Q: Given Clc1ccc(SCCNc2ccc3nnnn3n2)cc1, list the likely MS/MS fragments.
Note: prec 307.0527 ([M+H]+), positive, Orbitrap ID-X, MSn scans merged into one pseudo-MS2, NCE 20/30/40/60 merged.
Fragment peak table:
over 30%: 108.0027 [C6H4S+] / 142.9715 [C6H4ClS+] / 171.0029 [C8H8ClS+] / 307.0528 [C12H12ClN6S+]
5 to 30%: 54.0337 / 68.9792 / 81.9871 / 91.0541 / 98.9995 / 108.0680 / 135.0262 [C8H7S+] / 136.0340 [C8H8S+]
